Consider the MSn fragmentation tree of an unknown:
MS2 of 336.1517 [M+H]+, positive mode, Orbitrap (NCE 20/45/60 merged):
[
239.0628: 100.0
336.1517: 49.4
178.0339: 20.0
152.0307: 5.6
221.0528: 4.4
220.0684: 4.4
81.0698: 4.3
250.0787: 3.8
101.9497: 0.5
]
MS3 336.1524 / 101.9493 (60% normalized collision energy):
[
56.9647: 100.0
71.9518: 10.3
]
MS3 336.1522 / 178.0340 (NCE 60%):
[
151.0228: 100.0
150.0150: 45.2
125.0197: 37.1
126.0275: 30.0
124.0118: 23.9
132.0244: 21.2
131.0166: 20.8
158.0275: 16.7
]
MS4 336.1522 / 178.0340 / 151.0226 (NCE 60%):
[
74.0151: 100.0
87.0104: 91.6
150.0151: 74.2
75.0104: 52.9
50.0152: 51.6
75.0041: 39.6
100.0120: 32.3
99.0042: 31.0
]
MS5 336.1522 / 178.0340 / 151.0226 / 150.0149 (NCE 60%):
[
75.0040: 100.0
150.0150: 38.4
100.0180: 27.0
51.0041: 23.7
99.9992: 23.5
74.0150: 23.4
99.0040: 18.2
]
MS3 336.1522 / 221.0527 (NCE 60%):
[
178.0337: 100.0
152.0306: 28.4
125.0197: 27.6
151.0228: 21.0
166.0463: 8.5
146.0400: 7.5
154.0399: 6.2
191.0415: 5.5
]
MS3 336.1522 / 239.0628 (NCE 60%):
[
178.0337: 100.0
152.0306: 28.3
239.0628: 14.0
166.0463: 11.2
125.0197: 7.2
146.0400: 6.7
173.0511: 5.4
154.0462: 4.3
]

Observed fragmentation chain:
C17H20F2N3O2+, minus C8H16NO2 gives C9H4F2N2+, minus CHN gives C8H3F2N+, minus H gives C8H2F2N+
C17H20F2N3O2+, minus C6H13NO gives C11H7F2N2O+
{"formula": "C17H19F2N3O2", "smiles": "Cc1cc(C(=O)NCC2CCCOC2)nn1-c1ccc(F)cc1F"}
